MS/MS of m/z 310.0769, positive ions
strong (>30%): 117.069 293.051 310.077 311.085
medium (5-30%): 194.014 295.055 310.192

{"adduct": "[M]+", "candidate_formulas": "C17H14N2O2S (-0.5 ppm), C14H18ClF3S (+1.5 ppm), C8H14F4N2O6 (-4.4 ppm); 33 CHNOPSFCl formulas within 5 ppm", "formula": "C17H14N2O2S", "rdbe": "12", "smiles": "c1ccc2c(c1)CCN(c1nc3cc4c(cc3s1)OCO4)C2", "instrument": "Orbitrap ID-X", "collision_energy": "NCE 20"}
